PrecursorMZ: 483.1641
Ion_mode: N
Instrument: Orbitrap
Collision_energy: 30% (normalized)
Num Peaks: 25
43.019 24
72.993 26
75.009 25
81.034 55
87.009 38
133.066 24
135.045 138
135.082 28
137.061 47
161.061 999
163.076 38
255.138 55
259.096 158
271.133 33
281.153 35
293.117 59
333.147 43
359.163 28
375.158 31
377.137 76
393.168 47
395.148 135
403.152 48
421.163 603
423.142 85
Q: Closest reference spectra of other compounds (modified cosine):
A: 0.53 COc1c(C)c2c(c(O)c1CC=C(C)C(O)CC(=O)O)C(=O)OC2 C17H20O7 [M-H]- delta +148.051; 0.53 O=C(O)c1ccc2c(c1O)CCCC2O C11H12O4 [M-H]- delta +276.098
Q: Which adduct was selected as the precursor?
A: [M-H]-
Q: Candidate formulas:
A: C20H26F6N4OS (-3.7 ppm), C26H28O9 (-4.0 ppm), C16H33N6O5PS2 (+4.6 ppm); 174 CHNOPSFCl formulas within 5 ppm
Q: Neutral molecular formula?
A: C26H28O9
Q: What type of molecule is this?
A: Steroid lactones
Q: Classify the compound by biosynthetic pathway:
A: Terpenoids / Triterpenoids / Limonoids
Q: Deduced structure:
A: CC1(C)OC2CC(=O)OCC23C1=C(O)C(=O)C1(C)C3CCC2(C)C(c3ccoc3)OC(=O)C3OC321
Q: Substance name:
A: Limonin diosphenol
